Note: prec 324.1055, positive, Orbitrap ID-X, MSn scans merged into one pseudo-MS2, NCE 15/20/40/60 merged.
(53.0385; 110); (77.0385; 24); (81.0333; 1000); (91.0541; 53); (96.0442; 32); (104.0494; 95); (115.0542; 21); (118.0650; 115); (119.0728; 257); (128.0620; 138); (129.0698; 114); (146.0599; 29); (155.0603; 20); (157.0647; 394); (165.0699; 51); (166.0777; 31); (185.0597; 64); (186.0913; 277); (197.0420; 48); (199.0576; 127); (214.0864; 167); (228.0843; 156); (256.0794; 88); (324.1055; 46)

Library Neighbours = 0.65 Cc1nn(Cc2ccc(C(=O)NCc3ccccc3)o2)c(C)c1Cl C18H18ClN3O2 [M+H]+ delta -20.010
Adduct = [M+H]+
Formula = C19H17NO2S
Diagnostic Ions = 91.0541 = benzyl/tropylium
Smiles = c1cccc(SC(C(=O)NCc2ccco2)c2ccccc2)c1
